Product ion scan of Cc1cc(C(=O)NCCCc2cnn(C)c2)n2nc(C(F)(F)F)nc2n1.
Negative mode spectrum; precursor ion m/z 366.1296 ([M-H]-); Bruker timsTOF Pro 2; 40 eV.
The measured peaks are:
>30%: 201.0394 [C7H4F3N4-]
5-30%: 161.0082; 153.0271; 366.1293 [C15H15F3N7O-]
<5%: 136.0129; 133.0018; 133.0212
